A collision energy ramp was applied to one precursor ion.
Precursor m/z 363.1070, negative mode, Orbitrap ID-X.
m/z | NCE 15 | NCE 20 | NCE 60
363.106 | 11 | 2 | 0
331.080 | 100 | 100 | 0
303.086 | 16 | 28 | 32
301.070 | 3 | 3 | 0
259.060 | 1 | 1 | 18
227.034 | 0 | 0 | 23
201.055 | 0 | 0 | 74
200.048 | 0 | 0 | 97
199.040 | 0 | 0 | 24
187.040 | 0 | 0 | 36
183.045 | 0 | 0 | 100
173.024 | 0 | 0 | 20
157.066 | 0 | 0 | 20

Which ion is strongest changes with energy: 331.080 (C17H15O7-) at the low end, 183.045 (C12H7O2-) at the high end.
- Fragmented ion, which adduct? [M-H]-
- What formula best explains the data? C18H20O8
- 2D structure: COC(=O)CC1CC2(C(=O)c3c(O)cccc3C2(O)C(=O)OC)C(C)O1
